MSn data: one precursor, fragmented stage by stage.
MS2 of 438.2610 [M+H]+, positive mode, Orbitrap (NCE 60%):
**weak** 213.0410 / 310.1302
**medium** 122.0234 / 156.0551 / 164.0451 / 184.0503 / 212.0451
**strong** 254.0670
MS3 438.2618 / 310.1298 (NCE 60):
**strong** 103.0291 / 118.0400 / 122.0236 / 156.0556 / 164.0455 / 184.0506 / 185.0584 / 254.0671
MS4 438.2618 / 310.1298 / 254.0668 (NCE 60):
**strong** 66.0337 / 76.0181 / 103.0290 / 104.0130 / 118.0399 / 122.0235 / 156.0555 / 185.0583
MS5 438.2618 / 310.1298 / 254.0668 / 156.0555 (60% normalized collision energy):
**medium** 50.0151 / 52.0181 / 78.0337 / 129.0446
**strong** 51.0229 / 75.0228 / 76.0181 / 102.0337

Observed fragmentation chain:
C23H32N7O2+, minus C7H16N2 gives C16H16N5O2+, minus C4H8 gives C12H8N5O2+, minus C3H2N2O2 gives C9H6N3+
{"formula": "C23H31N7O2", "class": "Pyridines and derivatives / Pyrazolylpyridines", "smiles": "O=C(c1cnn(-c2cc(-c3nc(C(C)(C)C)no3)ccn2)c1C)N1CCN(CCC)CC1"}
